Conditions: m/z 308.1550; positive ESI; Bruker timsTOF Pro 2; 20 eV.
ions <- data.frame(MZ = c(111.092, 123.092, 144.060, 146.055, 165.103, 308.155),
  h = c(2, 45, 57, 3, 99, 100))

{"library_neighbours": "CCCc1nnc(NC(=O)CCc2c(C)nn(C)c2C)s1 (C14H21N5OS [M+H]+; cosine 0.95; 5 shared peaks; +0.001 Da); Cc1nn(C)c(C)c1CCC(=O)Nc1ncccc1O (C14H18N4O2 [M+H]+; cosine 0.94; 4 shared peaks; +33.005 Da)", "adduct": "[M+H]+", "formula": "C14H21N5OS", "rdbe": "7", "smiles": "Cn1nc(C)c(CCC(=O)Nc2nnc(C(C)C)s2)c1C"}
